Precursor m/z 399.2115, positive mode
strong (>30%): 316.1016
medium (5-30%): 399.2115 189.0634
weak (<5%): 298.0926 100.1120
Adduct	[M+H]+
Formula	C18H25F3N6O
Fragments	189.0634 C8H8F3N2+
Smiles	CCCN(CCC)C(=O)c1cc2n(n1)C(C(F)(F)F)CC(c1cnn(C)c1)N2
Instrument	Orbitrap ID-X
Collision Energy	30% (normalized)
